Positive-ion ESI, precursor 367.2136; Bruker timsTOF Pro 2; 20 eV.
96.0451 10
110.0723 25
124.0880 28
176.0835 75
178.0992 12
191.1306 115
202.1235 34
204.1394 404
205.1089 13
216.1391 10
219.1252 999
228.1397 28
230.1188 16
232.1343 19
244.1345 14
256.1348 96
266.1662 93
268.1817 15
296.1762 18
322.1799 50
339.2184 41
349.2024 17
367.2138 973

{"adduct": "[M+H]+", "formula": "C21H26N4O2", "fragments": "219.1252 C11H15N4O+, 204.1394 C13H18NO+, 191.1306 C10H15N4+", "groups": "tertiary amine, benzene ring, morpholine, pyrazole", "smiles": "CCc1ccc(C2CN(Cc3cc(-c4cnn(C)c4C)no3)CCO2)cc1"}
